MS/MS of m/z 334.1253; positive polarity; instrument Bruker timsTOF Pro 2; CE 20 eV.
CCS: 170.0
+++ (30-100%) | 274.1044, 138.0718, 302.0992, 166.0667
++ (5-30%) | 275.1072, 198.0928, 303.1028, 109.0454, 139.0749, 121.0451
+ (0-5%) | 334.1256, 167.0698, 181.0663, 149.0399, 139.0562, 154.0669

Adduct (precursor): [M+H]+
Enter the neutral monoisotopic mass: 333.1176
Give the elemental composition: C18H17F2NO3
Total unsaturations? 10
Suggested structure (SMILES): Fc1ccc(C(CNC(=O)Cc2cccc(F)c2)C(=O)OC)cc1
